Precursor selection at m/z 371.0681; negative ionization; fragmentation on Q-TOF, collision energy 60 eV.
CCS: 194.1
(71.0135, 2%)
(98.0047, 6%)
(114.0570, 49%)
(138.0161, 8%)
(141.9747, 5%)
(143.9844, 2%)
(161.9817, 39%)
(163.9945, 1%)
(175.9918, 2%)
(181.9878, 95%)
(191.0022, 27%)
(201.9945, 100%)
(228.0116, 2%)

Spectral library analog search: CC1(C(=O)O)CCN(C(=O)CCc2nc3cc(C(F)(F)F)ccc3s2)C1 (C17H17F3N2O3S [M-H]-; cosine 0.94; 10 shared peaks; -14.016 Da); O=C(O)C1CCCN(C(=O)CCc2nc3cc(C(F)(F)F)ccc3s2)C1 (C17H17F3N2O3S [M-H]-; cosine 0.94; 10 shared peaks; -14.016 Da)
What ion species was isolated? [M-H]-
Elemental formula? C16H15F3N2O3S
What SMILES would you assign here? O=C(O)C1CCN(C(=O)CCc2nc3cc(C(F)(F)F)ccc3s2)C1
